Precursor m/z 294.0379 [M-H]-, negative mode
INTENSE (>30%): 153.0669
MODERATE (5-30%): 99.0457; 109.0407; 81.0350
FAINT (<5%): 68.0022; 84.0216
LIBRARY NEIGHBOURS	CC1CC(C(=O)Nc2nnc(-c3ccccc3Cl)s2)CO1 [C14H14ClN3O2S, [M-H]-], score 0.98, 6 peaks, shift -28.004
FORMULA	C12H13N3O2S2
FRAGMENTS	99.0457 C5H7O2-, 81.0350 C5H5O-
SMILES	CC1CC(C(=O)Nc2nc(-c3ccsc3)ns2)CO1
INSTRUMENT	Bruker timsTOF Pro 2
COLLISION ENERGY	60 eV
CCS	169.2
